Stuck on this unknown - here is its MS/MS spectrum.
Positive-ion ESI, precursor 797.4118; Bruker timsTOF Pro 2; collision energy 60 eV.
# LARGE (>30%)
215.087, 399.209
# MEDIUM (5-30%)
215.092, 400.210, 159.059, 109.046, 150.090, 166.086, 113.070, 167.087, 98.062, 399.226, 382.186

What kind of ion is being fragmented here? [2M+H]+. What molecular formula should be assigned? C23H27FN2O3. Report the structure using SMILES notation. O=C1CCC(NCc2cccc(OCc3ccccc3F)c2)C(C2CCCO2)N1.
